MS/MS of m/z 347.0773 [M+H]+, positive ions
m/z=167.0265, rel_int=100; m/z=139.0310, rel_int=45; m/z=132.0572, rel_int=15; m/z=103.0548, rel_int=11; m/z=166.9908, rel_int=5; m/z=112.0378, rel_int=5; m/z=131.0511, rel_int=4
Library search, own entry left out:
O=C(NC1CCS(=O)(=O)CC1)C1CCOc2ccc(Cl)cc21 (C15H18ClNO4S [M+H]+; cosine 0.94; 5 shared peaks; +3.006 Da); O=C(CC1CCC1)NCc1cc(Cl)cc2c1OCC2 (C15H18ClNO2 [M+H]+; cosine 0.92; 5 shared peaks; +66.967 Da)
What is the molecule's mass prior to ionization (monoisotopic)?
346.0696
Formula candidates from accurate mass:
C16H18ClF2O2P (-0.2 ppm), C15H14ClF3N2O2 (+1.3 ppm), C11H16F2O10 (-3.3 ppm), C16H15N2O5P (-5.3 ppm), C14H14N6OS2 (+8.6 ppm); 115 CHNOPSFCl formulas within 10 ppm
Chemical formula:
C15H14ClF3N2O2
Exercise: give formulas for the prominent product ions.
166.9908 C8H4ClO2+, 139.0310 C8H8Cl+, 103.0548 C8H7+
Please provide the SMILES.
N#CCCN(CC(F)(F)F)C(=O)C1CCOc2ccc(Cl)cc21
Instrument:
Bruker timsTOF Pro 2
Collision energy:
40 eV
Collision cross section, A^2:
173.1
